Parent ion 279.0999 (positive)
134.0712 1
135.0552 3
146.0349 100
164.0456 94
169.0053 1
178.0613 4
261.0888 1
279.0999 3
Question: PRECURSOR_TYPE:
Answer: [M+H]+
Question: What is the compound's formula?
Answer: C14H10N6O
Question: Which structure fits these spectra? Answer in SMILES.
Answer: O=C(Nc1ccc2cn[nH]c2c1)c1cnn2cccnc12
Question: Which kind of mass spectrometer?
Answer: Orbitrap ID-X
Question: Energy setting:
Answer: NCE 30%
